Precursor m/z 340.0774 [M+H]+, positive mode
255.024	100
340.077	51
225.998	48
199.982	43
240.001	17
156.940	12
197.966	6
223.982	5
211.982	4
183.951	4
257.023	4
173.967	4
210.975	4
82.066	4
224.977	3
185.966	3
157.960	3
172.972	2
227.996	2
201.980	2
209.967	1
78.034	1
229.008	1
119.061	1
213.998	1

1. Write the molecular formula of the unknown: C13H18BrN5O
2. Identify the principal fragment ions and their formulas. 255.024 C9H12BrN4+; 225.998 C8H9BrN3+; 199.982 C6H7BrN3+; 197.966 C6H5BrN3+; 156.940 C4H2BrN2+
3. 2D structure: O=C(CN1CCN(c2ncc(Br)cn2)CC1)NC1CC1
4. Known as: 2-[4-(5-bromopyrimidin-2-yl)piperazin-1-yl]-N-cyclopropylacetamide
5. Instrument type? Bruker timsTOF Pro 2
6. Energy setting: stepped 20/40/60 eV
7. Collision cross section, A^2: 175.0
